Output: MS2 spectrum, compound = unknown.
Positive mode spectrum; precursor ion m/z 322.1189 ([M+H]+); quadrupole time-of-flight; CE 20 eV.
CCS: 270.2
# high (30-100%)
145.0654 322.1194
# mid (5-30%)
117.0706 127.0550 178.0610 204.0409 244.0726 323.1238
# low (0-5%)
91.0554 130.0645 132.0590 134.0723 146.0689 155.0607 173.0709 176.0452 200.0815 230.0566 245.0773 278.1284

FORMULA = C18H15N3O3
GROUPS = amide, benzene ring
SMILES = O=C(Nc1ccc(-c2noc(=O)[nH]2)cc1)C1CC1c1ccccc1
